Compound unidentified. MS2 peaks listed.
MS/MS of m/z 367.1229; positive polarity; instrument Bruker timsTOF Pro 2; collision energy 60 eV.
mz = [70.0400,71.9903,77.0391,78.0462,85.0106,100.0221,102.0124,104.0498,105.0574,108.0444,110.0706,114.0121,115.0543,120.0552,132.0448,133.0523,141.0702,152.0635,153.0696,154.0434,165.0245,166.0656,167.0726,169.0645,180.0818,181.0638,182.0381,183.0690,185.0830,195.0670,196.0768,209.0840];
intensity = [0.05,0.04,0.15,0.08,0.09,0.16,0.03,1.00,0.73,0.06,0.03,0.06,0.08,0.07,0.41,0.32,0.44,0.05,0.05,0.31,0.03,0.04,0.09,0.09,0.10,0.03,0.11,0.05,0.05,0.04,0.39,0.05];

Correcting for [M+H]+, the parent compound comes out at 367.1229 - 1.0073 = 366.1156 Da.
Got 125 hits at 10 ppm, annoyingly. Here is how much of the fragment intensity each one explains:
C10H20FN8O2PS +1.3 ppm, 100%
C16H19FN4O3S -1.5 ppm, 100%
C19H18N4O2S +1.6 ppm, 100%
C17H23N2O3PS -2.9 ppm, 98%
Fragment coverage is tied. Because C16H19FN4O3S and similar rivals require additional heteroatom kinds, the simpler C19H18N4O2S is chosen (+1.6 ppm; RDBE 13).
Major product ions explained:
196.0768 C13H10NO+, loss of C6H9N3OS
182.0381 C7H8N3OS+, loss of C12H11NO
180.0818 C13H10N+, loss of C6H9N3O2S
154.0434 C6H8N3S+, loss of C13H11NO2
141.0702 C11H9+, loss of C8H10N4O2S
132.0448 C8H6NO+, loss of C11H13N3OS
105.0574 C7H7N+, loss of C12H12N3O2S
104.0498 C7H6N+, loss of C12H13N3O2S
77.0391 C6H5+, loss of C13H14N4O2S; phenyl
Interpreted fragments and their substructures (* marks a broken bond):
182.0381 *C(=O)CSc1nncn1C1CC1
154.0434 *CSc1nncn1C1CC1
132.0448 *CC(=O)Nc1ccc(*)cc1
77.0391 *c1ccccc1
All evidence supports C19H18N4O2S with the connectivity O=C(CSc1nncn1C1CC1)Nc1ccc(Oc2ccccc2)cc1.
